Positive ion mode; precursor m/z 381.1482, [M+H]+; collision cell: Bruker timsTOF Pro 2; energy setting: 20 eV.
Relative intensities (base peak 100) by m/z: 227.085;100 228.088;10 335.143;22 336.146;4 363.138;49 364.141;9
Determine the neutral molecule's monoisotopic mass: 380.1406. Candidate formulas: C18H24N2O5S (+0.9 ppm), C12H25N6O4PS (+3.6 ppm), C16H27ClFN2O3P (-5.9 ppm), C10H21ClN10O4 (-7.0 ppm), C11H16F4N10O (-9.3 ppm); 121 CHNOPSFCl formulas within 10 ppm. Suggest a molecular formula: C18H24N2O5S. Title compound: 3-{[3-(1,1-dioxo-1lambda6,2-thiazolidin-2-yl)-4-methylphenyl]carbamoyl}cyclohexane-1-carboxylic acid. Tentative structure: Cc1ccc(NC(=O)C2CCCC(C(=O)O)C2)cc1N1CCCS1(=O)=O.
